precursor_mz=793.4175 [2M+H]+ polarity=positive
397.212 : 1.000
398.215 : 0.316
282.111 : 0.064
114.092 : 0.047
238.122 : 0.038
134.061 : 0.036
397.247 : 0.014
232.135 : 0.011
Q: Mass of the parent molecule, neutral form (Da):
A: 396.2049
Q: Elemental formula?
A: C23H28N2O4
Q: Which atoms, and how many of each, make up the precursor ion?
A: C46H57N4O8+
Q: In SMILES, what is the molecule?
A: CC1CN(Cc2ccc(C(=O)NC(Cc3ccccc3)C(=O)O)cc2)CC(C)O1
Q: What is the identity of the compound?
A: (2S)-2-({4-[(2,6-dimethylmorpholin-4-yl)methyl]phenyl}formamido)-3-phenylpropanoic acid
Q: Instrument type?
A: Bruker timsTOF Pro 2
Q: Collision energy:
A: stepped 20/40/60 eV
Q: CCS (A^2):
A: 286.6
